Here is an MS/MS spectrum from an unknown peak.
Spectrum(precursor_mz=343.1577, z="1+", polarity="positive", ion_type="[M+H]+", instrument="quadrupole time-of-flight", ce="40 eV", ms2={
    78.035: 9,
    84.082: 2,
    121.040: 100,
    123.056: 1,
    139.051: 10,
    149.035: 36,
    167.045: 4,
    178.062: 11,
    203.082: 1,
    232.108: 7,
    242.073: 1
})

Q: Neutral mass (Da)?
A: 342.1492
Q: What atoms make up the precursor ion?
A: C18H20FN4O2+
Q: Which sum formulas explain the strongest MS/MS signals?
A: 232.108 C12H14N3O2+, 178.062 C8H8N3O2+, 149.035 C7H5N2O2+, 121.040 C6H5N2O+
Q: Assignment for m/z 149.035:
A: C7H5N2O2+
Q: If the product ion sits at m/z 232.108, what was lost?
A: C6H6FN
Q: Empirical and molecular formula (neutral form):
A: C18H19FN4O2
Q: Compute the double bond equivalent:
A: 11
Q: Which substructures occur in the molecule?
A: amide, aniline nitrogen, benzene ring, pyridine, piperidine, aryl fluoride
Q: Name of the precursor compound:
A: 6-{4-[(2-fluorophenyl)amino]piperidine-1-carbonyl}pyridine-3-carboxamide
Q: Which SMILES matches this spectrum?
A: NC(=O)c1ccc(C(=O)N2CCC(Nc3ccccc3F)CC2)nc1
